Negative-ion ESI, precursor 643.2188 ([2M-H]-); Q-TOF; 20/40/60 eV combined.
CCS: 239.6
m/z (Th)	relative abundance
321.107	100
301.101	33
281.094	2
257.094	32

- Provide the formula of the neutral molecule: C16H16F2N2O3
